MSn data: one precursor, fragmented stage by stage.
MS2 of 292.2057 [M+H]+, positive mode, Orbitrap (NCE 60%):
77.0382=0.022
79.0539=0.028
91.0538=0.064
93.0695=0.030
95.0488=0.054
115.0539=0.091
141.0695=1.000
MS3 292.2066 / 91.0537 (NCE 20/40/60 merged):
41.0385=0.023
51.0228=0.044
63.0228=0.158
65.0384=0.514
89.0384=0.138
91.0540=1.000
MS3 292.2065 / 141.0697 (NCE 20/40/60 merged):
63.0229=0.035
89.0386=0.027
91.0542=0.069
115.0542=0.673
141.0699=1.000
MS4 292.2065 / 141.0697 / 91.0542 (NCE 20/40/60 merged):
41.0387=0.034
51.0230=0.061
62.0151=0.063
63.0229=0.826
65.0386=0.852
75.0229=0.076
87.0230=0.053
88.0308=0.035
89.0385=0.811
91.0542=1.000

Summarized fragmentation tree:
C21H26N+, minus C14H19N gives C7H7+
C21H26N+, minus C10H17N gives C11H9+, minus C4H2 gives C7H7+
Formula	C21H25N
Smiles	CN(CC=CC#CC(C)(C)C)Cc1cccc2ccccc12
Name	terbinafine
